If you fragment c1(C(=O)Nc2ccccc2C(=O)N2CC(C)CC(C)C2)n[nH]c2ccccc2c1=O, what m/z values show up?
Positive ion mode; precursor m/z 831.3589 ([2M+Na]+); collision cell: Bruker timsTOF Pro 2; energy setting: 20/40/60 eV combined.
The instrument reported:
83.0257;3
255.1483;25
292.0718;7 [C16H10N3O3+]
303.1616;27
427.1740;100 [C23H24N4NaO3+]
CCS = 273.3
